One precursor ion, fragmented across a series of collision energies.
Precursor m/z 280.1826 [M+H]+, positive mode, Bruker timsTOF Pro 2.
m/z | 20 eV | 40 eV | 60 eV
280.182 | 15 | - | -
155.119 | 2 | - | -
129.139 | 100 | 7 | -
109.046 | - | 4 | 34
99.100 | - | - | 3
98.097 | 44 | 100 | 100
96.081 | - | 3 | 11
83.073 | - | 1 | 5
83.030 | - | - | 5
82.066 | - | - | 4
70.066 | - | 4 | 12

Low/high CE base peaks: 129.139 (C7H17N2+) / 98.097 (C6H12N+).
Exercise: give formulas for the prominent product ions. 129.139 C7H17N2+; 109.046 C7H6F+; 98.097 C6H12N+; 96.081 C6H10N+; 70.066 C4H8N+. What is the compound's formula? C15H22FN3O. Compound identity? 1-[(2-fluorophenyl)methyl]-3-methyl-3-(1-methylpiperidin-4-yl)urea. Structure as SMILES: CN1CCC(N(C)C(=O)NCc2ccccc2F)CC1.
